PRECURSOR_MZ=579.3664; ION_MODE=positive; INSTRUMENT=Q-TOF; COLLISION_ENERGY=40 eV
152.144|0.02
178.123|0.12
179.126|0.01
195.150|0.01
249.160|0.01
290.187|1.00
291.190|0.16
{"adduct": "[2M+H]+", "formula": "C16H23N3O2", "rdbe": "7", "smiles": "o1nc(C)cc1CNC(=O)N1CC2C3CCC(CC3)C2C1"}
